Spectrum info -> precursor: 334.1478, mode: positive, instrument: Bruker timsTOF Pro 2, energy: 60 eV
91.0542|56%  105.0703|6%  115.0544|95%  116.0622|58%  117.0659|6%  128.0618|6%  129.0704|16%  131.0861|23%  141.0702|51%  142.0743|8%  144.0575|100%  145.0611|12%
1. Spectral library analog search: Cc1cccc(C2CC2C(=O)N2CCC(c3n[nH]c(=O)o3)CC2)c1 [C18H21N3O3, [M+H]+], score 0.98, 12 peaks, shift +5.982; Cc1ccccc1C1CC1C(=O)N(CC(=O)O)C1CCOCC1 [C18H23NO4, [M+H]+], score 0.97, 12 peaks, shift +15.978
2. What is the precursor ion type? [M+H]+
3. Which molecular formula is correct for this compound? C18H23NO3S
4. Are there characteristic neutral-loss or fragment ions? 91.0542 = benzyl/tropylium
5. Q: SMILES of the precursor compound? c1(C2CC2C(=O)N(CC=C)C2CCS(=O)(=O)C2)cccc(C)c1
